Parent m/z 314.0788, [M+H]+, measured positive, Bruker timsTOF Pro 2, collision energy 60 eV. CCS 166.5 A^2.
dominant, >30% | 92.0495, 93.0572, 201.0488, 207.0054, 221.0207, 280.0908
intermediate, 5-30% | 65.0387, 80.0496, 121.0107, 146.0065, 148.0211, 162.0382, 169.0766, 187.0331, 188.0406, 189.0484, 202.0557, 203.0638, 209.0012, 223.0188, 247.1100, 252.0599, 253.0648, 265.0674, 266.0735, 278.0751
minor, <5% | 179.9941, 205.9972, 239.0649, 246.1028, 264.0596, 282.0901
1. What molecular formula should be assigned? C16H15N3S2
2. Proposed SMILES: Cc1nc(SCc2ccccn2)c2c3c(sc2n1)CCC3
